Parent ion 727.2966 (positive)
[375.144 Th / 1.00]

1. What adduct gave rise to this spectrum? [2M+Na]+
2. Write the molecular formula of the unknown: C19H20N4O3
3. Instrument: Bruker timsTOF Pro 2
4. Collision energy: 40 eV
5. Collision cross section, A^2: 271.5
